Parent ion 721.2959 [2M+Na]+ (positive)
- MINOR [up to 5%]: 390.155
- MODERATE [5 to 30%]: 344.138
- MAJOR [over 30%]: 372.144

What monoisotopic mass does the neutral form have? 349.1539. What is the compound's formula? C19H19N5O2. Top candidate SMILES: O=C(Cc1ccc(-n2cnnn2)cc1)N(c1ccccc1)C1CCOC1. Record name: N-(oxolan-3-yl)-N-phenyl-2-[4-(1H-1,2,3,4-tetrazol-1-yl)phenyl]acetamide. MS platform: Bruker timsTOF Pro 2. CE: 20 eV. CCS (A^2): 252.8.
